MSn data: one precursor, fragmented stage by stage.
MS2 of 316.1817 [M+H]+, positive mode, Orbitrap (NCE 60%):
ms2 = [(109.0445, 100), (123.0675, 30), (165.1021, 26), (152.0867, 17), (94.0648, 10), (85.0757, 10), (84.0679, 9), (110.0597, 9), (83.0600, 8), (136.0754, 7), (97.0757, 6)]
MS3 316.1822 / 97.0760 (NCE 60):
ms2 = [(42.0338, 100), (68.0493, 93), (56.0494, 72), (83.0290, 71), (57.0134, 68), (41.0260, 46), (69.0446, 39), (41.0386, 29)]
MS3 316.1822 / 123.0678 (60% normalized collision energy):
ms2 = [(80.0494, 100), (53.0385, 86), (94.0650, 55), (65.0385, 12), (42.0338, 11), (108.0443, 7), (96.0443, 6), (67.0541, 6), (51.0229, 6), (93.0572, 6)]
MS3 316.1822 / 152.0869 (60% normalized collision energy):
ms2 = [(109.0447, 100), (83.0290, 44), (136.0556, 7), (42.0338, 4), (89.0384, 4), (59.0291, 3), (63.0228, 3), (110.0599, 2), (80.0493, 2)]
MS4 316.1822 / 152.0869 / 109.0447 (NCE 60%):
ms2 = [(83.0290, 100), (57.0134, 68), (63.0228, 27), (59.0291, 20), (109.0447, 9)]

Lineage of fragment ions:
C18H23FN3O+, minus C13H14FNO gives C5H9N2+
C18H23FN3O+, minus C11H14FN2 gives C7H9NO+
C18H23FN3O+, minus C9H12N2O gives C9H11FN+, minus C2H5N gives C7H6F+
Q: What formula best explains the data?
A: C18H22FN3O
Q: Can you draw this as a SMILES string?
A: Cn1ccc(CN2CCN(Cc3cccc(F)c3)CC2)cc1=O
